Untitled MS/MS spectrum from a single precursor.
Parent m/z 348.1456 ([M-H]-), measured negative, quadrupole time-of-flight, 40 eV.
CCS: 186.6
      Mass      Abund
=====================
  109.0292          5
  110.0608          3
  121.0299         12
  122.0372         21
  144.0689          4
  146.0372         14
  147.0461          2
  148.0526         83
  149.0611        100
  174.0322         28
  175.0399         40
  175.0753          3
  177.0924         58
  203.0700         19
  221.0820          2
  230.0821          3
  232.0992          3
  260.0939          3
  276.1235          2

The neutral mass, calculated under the [M-H]- assumption, is 348.1456 + 1.0073 = 349.1529 Da.
formula_candidates=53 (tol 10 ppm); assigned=C18H23NO6; error=+1.0 ppm; rdbe=8
Explaining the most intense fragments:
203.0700 C12H11O3-, loss of C6H11NO3
177.0924 C11H13O2-, loss of C7H9NO4
175.0399 C10H7O3-, loss of C8H15NO3
174.0322 C10H6O3-, loss of C8H16NO3
149.0611 C9H9O2-, loss of C9H13NO4
148.0526 C9H8O2-, loss of C9H14NO4
122.0372 C7H6O2-, loss of C11H16NO4
Taken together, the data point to CCOc1cccc2c1OCC(C(=O)N1CCOC(CC(=O)O)C1)C2 (C18H23NO6).
